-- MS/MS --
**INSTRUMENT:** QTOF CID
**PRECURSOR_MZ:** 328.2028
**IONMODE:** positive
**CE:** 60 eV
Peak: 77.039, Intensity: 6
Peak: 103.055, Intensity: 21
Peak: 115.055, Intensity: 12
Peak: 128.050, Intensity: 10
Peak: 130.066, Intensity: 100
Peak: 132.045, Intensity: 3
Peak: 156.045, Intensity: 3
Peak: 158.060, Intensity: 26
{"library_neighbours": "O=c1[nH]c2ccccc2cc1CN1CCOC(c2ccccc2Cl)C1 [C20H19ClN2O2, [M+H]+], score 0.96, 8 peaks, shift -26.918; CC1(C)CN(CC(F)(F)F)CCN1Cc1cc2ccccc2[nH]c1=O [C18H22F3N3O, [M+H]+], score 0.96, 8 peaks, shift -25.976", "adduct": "[M+H]+", "neutral_mass": "327.1947", "formula": "C19H25N3O2", "precursor_ion": "C19H26N3O2+", "fragments": "158.060 C10H8NO+; 130.066 C9H8N+; 128.050 C9H6N+; 77.039 C6H5+", "smiles": "CC(C)C(=O)N1CCC(NCc2cc3ccccc3nc2O)CC1", "name": "1-(4-{[(2-hydroxyquinolin-3-yl)methyl]amino}piperidin-1-yl)-2-methylpropan-1-one"}
